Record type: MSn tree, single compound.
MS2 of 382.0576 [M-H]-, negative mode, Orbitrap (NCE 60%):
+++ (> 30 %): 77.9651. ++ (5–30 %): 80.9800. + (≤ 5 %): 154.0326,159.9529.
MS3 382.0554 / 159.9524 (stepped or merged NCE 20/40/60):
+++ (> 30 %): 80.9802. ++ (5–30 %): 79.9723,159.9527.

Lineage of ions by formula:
C12H20N3O5S3-, minus C8H18N2O3S gives C4H2NO2S2-
Q: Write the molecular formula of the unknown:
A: C12H21N3O5S3
Q: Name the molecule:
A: Brinzolamide
Q: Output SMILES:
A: CCNC1CN(CCCOC)S(=O)(=O)c2sc(S(N)(=O)=O)cc21
